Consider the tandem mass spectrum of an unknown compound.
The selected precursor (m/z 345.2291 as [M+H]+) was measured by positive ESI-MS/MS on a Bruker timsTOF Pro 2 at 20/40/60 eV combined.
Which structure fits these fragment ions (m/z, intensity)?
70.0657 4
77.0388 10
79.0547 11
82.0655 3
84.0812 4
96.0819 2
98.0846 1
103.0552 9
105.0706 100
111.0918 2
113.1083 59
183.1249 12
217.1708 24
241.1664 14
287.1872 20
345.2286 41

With [M+H]+ as the ion type, we get M = 345.2291 - 1.0073 = 344.2218.
Note: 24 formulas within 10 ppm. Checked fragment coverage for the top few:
C19H28N4O2 +1.7 ppm, 100%
C12H25FN10O +6.2 ppm, 100%
C17H27F3N4 +8.8 ppm, 100%
C15H24N10 +9.5 ppm, 100%
Equally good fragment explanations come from C19H28N4O2 and C15H24N10. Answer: C19H28N4O2, with +1.7 ppm error and RDBE 8.
Sub-formulas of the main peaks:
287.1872 C16H23N4O+, loss of C3H6O
241.1664 C11H21N4O2+, loss of C8H8
217.1708 C14H21N2+, loss of C5H8N2O2
183.1249 C8H15N4O+, loss of C11H14O
113.1083 C6H13N2+, loss of C13H16N2O2
105.0706 C8H9+, loss of C11H20N4O2
103.0552 C8H7+, loss of C11H22N4O2
79.0547 C6H7+, loss of C13H22N4O2
77.0388 C6H5+, loss of C13H24N4O2; phenyl
The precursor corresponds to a C19H28N4O2 species with structure c1(C(C)OC)noc(CN2CCCN(C(C)c3ccccc3)CC2)n1.
Chiral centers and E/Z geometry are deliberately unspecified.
